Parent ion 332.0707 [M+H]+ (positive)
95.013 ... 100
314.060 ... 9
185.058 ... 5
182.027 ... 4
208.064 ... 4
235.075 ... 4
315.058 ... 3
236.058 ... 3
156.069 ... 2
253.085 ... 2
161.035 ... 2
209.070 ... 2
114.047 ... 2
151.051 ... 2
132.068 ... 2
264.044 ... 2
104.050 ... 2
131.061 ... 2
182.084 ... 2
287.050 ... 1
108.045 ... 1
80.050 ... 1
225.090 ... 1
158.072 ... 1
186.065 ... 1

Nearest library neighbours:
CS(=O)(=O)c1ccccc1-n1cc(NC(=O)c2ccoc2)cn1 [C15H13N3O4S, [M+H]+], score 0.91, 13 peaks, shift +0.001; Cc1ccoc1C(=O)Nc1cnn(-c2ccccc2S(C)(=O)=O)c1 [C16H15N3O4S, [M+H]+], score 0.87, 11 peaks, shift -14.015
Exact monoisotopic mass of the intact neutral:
331.0627
Formula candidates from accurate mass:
C15H13N3O4S (+2.3 ppm), C7H14F5N3O4S (+2.7 ppm), C20H10FNO3 (-3.2 ppm), C16H14FN3S2 (+6.4 ppm), C10H11F2N7O2S (-8.7 ppm); 77 CHNOPSFCl formulas within 10 ppm
Top-ranked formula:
C15H13N3O4S
Q: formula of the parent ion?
C15H14N3O4S+
Formula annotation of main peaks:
314.060 C15H12N3O3S+; 236.058 C14H8N2O2+; 95.013 C5H3O2+
Annotated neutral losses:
H2O (water) to 314.060
Identify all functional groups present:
amide; sulfone; benzene ring; furan; pyrazole
Annotated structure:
CS(=O)(=O)c1ccccc1-n1cc(NC(=O)c2ccco2)cn1
Instrument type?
Bruker timsTOF Pro 2
Energy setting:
40 eV
CCS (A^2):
174.2
